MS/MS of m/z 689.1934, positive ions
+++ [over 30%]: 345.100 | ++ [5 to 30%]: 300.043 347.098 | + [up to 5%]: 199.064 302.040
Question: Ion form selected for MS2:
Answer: [2M+H]+
Question: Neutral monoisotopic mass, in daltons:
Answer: 344.0928
Question: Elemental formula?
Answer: C18H17ClN2O3
Question: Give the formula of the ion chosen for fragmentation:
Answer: C36H35Cl2N4O6+
Question: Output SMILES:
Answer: CN(C)C(=O)c1ccc(Cl)c(NC(=O)C2COc3ccccc32)c1
Question: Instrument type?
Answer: Bruker timsTOF Pro 2
Question: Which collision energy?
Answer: 40 eV
Question: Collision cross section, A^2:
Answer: 243.0
